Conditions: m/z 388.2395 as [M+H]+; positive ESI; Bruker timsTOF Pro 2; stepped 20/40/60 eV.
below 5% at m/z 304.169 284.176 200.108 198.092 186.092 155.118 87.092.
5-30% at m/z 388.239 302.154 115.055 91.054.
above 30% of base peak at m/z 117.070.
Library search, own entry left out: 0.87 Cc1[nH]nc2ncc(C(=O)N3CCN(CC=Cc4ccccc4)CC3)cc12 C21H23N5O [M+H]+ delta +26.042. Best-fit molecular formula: C25H29N3O. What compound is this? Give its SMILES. O=C(CCCc1c[nH]c2ccccc12)N1CCN(CC=Cc2ccccc2)CC1.
